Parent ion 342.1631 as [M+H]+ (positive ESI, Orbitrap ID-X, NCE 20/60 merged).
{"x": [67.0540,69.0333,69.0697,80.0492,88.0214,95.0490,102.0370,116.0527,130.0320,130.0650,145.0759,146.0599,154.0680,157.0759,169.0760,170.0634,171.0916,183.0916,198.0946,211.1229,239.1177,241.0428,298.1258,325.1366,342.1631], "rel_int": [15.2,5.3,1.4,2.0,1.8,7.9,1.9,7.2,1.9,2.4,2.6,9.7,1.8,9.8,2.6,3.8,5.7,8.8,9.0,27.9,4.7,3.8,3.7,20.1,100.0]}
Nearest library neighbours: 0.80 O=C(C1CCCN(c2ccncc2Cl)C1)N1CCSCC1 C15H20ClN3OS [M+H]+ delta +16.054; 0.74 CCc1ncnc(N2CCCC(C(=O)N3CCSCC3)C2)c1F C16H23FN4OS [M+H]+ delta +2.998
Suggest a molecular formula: C19H23N3OS
